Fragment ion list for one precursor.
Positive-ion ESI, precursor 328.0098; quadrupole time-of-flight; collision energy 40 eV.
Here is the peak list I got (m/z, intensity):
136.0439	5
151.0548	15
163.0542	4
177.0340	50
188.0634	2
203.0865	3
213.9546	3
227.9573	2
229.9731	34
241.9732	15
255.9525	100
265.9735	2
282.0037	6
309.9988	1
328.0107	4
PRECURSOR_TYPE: [M+H]+
What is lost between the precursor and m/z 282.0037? CH2O2
MolecularFormula: C12H11BrFN3O2
Hydrogen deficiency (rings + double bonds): 8
Report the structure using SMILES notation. O=C(CC1COC1)Nc1nc2cc(Br)c(F)cc2[nH]1
